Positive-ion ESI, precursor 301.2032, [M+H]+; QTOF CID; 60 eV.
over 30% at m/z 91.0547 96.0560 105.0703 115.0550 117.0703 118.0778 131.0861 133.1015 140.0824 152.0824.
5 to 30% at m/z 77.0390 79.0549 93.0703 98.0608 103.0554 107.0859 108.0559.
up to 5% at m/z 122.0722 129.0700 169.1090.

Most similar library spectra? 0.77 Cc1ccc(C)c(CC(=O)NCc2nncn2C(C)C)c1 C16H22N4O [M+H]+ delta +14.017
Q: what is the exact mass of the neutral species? 300.1950
Formulas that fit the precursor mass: C17H24N4O (+3.0 ppm), C16H29ClN2O (-3.1 ppm), C11H26F2N4O3 (-4.6 ppm), C12H24F4N4 (+7.4 ppm), C14H28N4OS (-8.2 ppm); 11 CHNOPSFCl formulas within 10 ppm
Which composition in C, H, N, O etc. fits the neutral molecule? C17H24N4O
Determine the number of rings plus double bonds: 8
Substructure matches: secondary amine; benzene ring
Top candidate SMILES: O1CCc2nnc(CNC(C)c3ccc(C)c(C)c3)n2CC1
Which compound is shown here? [1-(3,4-dimethylphenyl)ethyl]({5H,6H,8H,9H-[1,2,4]triazolo[4,3-d][1,4]oxazepin-3-yl}methyl)amine
